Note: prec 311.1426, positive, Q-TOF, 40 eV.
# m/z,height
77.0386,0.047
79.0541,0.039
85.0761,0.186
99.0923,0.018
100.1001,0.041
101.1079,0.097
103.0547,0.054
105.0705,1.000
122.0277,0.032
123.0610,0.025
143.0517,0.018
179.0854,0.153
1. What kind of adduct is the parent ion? [M+H]+
2. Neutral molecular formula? C15H22N2O3S
3. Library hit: 1-[(3S)-4-methanesulfonyl-3-methylpiperazin-1-yl]-2-(2-methylphenyl)ethan-1-one
4. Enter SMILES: Cc1ccccc1CC(=O)N1CCN(S(C)(=O)=O)C(C)C1
